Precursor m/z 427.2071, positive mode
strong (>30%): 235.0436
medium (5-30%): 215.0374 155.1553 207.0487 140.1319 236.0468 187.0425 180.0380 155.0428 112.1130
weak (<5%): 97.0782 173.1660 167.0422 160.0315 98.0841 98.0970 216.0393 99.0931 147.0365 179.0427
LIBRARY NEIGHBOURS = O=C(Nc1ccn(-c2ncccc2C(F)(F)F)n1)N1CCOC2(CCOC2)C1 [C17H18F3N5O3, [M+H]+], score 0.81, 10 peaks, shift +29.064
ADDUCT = [M+H]+
CANDIDATE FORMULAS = C21H37ClF2S2 (+1.2 ppm), C19H25F3N6O2 (+1.7 ppm), C23H29F3O4 (-4.6 ppm), C18H33Cl2FN4O2 (+7.9 ppm), C13H31ClN10O2S (-10.0 ppm); 131 CHNOPSFCl formulas within 10 ppm
FORMULA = C19H25F3N6O2
GROUPS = alcohol; tertiary amine; urea; pyridine; piperazine; pyrazole; trifluoromethyl
SMILES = CC1CN(CC(C)(C)O)CCN1C(=O)Nc1ccn(-c2ncccc2C(F)(F)F)n1
INSTRUMENT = Bruker timsTOF Pro 2
COLLISION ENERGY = 60 eV
CCS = 195.1
